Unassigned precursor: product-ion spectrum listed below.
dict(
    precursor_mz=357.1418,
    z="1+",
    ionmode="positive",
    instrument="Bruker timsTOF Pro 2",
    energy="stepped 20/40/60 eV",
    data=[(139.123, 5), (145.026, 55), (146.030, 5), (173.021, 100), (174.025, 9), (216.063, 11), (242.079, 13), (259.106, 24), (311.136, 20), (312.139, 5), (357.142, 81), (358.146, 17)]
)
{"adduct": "[M+H]+", "formula": "C17H19F3N2O3", "smiles": "O=C(O)C(C1CC1)N1CCN(C(=O)c2cccc(C(F)(F)F)c2)CC1"}
